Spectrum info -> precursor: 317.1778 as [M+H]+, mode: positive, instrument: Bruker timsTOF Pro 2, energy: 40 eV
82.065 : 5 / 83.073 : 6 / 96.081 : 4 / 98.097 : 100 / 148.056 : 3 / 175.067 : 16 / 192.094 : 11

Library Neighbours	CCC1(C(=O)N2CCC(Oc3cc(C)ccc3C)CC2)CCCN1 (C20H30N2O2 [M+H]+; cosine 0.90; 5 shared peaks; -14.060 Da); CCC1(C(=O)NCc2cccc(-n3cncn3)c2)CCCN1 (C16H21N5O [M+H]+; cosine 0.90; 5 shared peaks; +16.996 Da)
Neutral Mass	316.1699
Candidate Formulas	C17H21FN4O (+1.8 ppm), C15H26FN2O2P (-3.4 ppm), C11H23F3N4O3 (-5.4 ppm), C20H20N4 (+5.5 ppm), C16H25FO5 (+6.1 ppm); 25 CHNOPSFCl formulas within 10 ppm
Formula	C17H21FN4O
Rdbe	9
Smiles	Cc1c(NC(=O)C2NCCC2(C)C)cnn1-c1ccccc1F
Name	N-[1-(2-fluorophenyl)-5-methyl-1H-pyrazol-4-yl]-3,3-dimethylpyrrolidine-2-carboxamide
